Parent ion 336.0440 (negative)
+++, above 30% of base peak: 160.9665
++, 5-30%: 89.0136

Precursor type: [M+Cl]-. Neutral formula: C13H17Cl2N3O. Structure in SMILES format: O=C(Nc1cc(Cl)nc(Cl)c1)NC1CCCCCC1. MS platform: Orbitrap ID-X. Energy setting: NCE 60%.
